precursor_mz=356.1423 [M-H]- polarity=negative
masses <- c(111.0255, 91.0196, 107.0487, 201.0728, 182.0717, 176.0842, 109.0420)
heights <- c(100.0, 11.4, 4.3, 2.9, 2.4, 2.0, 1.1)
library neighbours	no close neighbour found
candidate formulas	C11H22ClF2N7O2 (+1.2 ppm), C19H20FN3O3 (+2.0 ppm), C16H27ClF3NS (-2.5 ppm), C10H24ClN7O5 (-8.9 ppm); 67 CHNOPSFCl formulas within 10 ppm
formula	C19H20FN3O3
precursor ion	C19H19FN3O3-
smiles	CCC(Oc1ccccc1F)C(=O)Nc1ccc(NC(=O)C2CC2)nc1
instrument	Bruker timsTOF Pro 2
collision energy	60 eV
ccs	194.2
